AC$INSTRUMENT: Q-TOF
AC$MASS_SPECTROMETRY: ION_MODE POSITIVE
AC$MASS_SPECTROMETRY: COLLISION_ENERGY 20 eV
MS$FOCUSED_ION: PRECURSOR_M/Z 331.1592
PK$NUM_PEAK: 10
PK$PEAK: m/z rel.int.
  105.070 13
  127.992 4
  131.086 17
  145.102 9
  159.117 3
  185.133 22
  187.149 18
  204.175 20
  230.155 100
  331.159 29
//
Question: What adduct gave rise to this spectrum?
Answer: [M+H]+
Question: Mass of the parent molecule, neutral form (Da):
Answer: 330.1514
Question: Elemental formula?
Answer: C17H22N4OS
Question: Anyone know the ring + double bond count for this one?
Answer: 9
Question: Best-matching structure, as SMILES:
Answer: Cc1ccc(CCC2CCN(C(=O)Nc3nncs3)CC2)cc1
